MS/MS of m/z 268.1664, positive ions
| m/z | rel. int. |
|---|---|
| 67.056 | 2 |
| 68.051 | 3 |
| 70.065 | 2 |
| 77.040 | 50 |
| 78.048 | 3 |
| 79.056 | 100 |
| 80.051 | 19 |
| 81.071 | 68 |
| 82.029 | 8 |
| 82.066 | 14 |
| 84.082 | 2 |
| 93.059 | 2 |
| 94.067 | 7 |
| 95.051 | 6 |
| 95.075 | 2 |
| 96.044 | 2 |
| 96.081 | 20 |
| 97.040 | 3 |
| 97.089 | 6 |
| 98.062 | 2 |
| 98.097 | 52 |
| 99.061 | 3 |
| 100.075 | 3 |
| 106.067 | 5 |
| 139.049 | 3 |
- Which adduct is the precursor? [M+H]+
- What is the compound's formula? C13H21N3O3
- Major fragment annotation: 98.097 C6H12N+; 97.089 C6H11N+; 96.081 C6H10N+; 82.066 C5H8N+; 82.029 C4H4NO+; 81.071 C6H9+; 80.051 C5H6N+; 77.040 C6H5+
- SMILES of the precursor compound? COCC1CCN(C(=O)Nc2c(C)noc2C)CC1
- Instrument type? Bruker timsTOF Pro 2
- Energy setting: 60 eV
- CCS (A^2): 164.9
